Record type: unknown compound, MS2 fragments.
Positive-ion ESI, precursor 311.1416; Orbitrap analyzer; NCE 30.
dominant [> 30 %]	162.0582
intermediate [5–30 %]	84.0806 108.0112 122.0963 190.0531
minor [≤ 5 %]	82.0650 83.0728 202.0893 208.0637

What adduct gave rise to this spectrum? [M+H]+. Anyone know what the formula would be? C15H22N2O3S. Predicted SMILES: Cc1cc(C)cc(NC(=O)C2CCN(S(C)(=O)=O)CC2)c1.
